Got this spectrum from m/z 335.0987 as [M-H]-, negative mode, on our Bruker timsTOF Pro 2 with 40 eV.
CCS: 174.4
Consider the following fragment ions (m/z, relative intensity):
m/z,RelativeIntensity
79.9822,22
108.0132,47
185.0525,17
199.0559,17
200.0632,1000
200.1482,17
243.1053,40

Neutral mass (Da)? 336.1056. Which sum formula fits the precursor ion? C15H16FN4O2S-. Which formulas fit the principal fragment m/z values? 243.1053 C13H12FN4-, 200.0632 C11H7FN3-, 108.0132 C2H6NO2S-. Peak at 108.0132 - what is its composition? C2H6NO2S-. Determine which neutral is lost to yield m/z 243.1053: C2H4O2S. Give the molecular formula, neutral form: C15H17FN4O2S. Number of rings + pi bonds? 9. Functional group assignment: nitrile, sulfonamide, benzene ring, pyridine, aryl fluoride. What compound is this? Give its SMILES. c1c(F)cc2c(NCCNS(=O)(=O)CC)c(C#N)cnc2c1C.
